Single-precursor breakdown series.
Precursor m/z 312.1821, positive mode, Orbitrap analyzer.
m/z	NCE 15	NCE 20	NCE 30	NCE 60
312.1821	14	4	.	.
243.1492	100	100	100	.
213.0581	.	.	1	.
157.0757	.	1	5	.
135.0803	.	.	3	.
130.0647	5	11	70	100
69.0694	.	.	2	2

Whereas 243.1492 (C15H19N2O+) is the most intense fragment under gentle conditions, 130.0647 (C9H8N+) prevails under harsh ones.
1. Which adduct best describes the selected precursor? [M+H]+
2. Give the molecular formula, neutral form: C17H21N5O
3. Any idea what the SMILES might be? CC(C)C(Cn1ccnn1)NC(=O)Cn1ccc2ccccc21
